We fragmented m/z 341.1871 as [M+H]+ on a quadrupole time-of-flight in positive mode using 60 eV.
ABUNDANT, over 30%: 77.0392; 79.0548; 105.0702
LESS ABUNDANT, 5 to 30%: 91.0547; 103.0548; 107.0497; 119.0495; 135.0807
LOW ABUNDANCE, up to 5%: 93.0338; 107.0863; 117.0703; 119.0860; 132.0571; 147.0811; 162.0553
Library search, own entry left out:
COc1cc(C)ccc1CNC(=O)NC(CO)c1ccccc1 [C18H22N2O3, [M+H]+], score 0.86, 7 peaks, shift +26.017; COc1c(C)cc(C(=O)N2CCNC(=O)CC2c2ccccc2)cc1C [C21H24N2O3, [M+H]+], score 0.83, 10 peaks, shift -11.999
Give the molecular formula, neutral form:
C20H24N2O3
Contained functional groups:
methoxy, urea, benzene ring, pyrrolidine
Annotated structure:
COc1cc(C)ccc1CNC(=O)N1CCC(Oc2ccccc2)C1
